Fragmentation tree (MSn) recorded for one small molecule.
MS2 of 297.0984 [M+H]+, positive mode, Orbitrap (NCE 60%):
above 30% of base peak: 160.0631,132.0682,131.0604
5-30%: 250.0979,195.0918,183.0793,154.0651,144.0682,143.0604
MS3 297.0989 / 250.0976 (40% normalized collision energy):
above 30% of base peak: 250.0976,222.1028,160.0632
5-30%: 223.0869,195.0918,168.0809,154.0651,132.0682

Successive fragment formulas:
C15H13N4O3+, minus HNO2 gives C15H12N3O+
Formula: C15H12N4O3
Smiles: Cc1cc([N+](=O)[O-])cnc1Oc1ccc(-n2cccn2)cc1
